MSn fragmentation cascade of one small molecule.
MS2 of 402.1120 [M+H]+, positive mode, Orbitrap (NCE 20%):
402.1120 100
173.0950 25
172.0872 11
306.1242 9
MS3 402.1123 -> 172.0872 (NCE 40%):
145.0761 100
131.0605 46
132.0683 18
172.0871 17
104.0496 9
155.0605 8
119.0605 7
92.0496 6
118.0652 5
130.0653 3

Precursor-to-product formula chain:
C19H20N3O5S+ -(C9H10O5S)-> C10H10N3+
What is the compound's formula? C19H19N3O5S. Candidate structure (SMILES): COC(=O)c1ccc(S(=O)(=O)Nc2cc(C)nn2-c2ccccc2)cc1OC.
